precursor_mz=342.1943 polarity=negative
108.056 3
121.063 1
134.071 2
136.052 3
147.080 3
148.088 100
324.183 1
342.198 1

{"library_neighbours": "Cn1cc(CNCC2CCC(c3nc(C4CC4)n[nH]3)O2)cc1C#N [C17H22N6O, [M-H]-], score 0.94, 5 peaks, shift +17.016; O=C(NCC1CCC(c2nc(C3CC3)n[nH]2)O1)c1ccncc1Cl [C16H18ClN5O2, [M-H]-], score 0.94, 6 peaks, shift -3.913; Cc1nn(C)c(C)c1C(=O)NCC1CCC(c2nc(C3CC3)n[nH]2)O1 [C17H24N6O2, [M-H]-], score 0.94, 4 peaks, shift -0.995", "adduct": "[M-H]-", "neutral_mass": "343.2008", "formula": "C18H25N5O2", "smiles": "Cc1cc(C(=O)NCC2CCC(c3nc(C4CC4)n[nH]3)O2)c(C)n1C", "instrument": "Bruker timsTOF Pro 2", "collision_energy": "40 eV", "ccs": "188.9"}
